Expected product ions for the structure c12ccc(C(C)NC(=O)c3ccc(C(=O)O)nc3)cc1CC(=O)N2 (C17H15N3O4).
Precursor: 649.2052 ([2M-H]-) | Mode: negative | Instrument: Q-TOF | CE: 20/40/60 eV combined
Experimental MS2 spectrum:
# Product m/z | height | annotation
121.0401 | 3 | C6H5N2O-
158.0619 | 11 | C10H8NO-
165.0306 | 12 | C7H5N2O3-
280.1109 | 73 | C16H14N3O2-
324.1002 | 100 | C17H14N3O4-
Ion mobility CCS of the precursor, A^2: 256.2
